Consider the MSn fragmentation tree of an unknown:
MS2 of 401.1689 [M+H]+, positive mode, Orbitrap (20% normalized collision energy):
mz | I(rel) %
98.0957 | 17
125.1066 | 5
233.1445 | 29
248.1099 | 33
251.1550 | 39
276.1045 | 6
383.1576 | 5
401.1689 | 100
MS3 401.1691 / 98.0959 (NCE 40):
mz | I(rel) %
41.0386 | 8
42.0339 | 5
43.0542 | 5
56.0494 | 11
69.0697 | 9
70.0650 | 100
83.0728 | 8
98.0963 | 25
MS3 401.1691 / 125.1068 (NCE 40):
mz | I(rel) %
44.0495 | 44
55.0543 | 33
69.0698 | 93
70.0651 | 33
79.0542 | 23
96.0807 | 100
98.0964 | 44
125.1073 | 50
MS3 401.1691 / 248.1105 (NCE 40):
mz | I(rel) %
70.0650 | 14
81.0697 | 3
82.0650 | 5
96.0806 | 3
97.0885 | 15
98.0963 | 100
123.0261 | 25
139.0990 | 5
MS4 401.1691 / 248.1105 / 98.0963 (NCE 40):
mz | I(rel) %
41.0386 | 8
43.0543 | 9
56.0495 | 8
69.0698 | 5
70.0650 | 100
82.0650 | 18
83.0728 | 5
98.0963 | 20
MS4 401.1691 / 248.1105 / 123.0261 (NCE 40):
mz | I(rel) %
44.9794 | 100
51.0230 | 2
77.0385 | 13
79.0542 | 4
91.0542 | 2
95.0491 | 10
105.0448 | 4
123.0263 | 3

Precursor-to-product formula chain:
C22H26FN2O2S+, minus C16H14FNO2S gives C6H12N+
C22H26FN2O2S+, minus C15H13FO2S gives C7H13N2+
C22H26FN2O2S+, minus C8H8FNO gives C14H18NOS+, minus C8H6OS gives C6H12N+
C22H26FN2O2S+, minus C8H8FNO gives C14H18NOS+, minus C7H11NO gives C7H7S+
Formula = C22H25FN2O2S
Smiles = c1cccc(SCC(=O)N2CCCC(C)(C(=O)NCc3cccc(F)c3)C2)c1
Name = N-[(3-FLUOROPHENYL)METHYL]-3-METHYL-1-[2-(PHENYLSULFANYL)ACETYL]PIPERIDINE-3-CARBOXAMIDE
